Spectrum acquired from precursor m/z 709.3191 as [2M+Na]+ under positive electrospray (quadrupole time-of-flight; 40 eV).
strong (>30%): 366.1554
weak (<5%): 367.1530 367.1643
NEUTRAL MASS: 343.1644
FORMULA: C17H21N5O3
